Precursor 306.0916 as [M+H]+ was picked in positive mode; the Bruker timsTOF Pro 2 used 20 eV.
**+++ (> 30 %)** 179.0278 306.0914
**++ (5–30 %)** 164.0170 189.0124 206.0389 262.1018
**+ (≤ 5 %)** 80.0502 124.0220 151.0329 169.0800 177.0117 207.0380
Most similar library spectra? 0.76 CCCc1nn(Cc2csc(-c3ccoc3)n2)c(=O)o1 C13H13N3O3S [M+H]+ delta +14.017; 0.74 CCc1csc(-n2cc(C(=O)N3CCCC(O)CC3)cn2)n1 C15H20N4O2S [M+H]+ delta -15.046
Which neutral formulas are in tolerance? C14H15N3O3S (+3.0 ppm), C8H15ClF3N5O2 (-7.6 ppm), C9H13F2N7OS (-8.9 ppm); 53 CHNOPSFCl formulas within 10 ppm
Proposed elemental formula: C14H15N3O3S
Can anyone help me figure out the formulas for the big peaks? 262.1018 C13H16N3OS+; 206.0389 C9H8N3OS+; 164.0170 C8H6NOS+
Going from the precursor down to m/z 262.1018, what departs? CO2
What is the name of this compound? 5-tert-butyl-3-{[2-(furan-3-yl)-1,3-thiazol-4-yl]methyl}-2,3-dihydro-1,3,4-oxadiazol-2-one
Structure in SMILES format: CC(C)(C)c1nn(Cc2csc(-c3ccoc3)n2)c(=O)o1
